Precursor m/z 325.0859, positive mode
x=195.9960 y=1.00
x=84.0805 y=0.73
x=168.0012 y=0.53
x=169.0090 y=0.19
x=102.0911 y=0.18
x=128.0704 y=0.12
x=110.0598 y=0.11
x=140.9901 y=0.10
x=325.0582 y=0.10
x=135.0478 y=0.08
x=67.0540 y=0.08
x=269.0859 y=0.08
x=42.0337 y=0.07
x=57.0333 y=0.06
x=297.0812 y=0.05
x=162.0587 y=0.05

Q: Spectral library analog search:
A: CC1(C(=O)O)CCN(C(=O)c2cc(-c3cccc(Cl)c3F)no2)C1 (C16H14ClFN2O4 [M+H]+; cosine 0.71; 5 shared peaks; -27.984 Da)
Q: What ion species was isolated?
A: [M+H]+
Q: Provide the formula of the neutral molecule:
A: C14H14ClFN4O2
Q: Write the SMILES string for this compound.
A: CCC1(O)CN(C(=O)c2cn(-c3cccc(Cl)c3F)nn2)C1
Q: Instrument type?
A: Orbitrap ID-X
Q: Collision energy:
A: NCE 15/20/45/60 merged
